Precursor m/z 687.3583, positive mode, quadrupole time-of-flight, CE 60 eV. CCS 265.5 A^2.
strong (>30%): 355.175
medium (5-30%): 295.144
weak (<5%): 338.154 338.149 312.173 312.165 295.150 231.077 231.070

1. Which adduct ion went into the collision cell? [2M+Na]+
2. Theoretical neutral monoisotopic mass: 332.1848
3. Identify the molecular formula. C17H24N4O3
4. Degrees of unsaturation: 8
5. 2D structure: NC(=O)CN(C(=O)CC(NC(N)=O)c1ccccc1)C1CCCC1
6. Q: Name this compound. 3-(carbamoylamino)-N-(carbamoylmethyl)-N-cyclopentyl-3-phenylpropanamide
